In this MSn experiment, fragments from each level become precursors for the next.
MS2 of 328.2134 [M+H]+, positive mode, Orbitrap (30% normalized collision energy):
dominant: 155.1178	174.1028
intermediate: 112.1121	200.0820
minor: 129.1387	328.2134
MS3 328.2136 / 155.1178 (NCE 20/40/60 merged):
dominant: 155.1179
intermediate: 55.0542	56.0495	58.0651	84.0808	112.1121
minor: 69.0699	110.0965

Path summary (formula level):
C18H26N5O+, minus C10H11N3 gives C8H15N2O+
So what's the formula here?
C18H25N5O
2D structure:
CCN1CCC(NC(=O)Nc2ccnn2-c2ccccc2C)CC1
Which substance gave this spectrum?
1-(1-ethylpiperidin-4-yl)-3-[1-(2-methylphenyl)-1H-pyrazol-5-yl]urea
